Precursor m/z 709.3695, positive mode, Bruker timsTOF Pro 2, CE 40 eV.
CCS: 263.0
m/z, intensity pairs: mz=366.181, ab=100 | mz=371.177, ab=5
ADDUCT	[2M+Na]+
NEUTRAL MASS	343.1896
FORMULA	C19H25N3O3
